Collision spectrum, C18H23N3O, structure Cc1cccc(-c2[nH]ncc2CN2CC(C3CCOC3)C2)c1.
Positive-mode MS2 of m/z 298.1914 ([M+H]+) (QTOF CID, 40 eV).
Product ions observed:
**tall, above 30% of base peak** 144.0816 171.0924
**medium, 5-30%** 117.0709 127.0551 130.0658 154.0660 156.0690
**short, below 5%** 91.0548 103.0550 115.0551 128.1076 143.0719 170.0844
CCS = 174.6
